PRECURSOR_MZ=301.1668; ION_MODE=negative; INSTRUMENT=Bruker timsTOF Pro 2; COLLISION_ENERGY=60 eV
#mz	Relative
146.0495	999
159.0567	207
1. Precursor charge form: [M-H]-
2. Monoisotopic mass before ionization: 302.1743
3. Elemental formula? C16H22N4O2
4. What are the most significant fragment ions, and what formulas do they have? 159.0567 C9H7N2O-; 146.0495 C8H6N2O-
5. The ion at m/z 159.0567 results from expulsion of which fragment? C7H14N2O
6. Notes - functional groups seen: amide, secondary amine, benzene ring, piperazine, imidazole
7. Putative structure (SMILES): CC1CN(C(=O)CCCc2ccc3[nH]c(=O)[nH]c3c2)CCN1
